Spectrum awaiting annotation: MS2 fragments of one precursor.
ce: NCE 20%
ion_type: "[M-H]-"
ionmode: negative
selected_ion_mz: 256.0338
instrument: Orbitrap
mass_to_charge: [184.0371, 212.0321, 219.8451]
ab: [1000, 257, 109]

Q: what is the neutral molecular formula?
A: C10H6F3N3O2
Q: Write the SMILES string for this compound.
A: c1ccc(C(F)(F)F)cc1-n1cc(C(=O)O)nn1
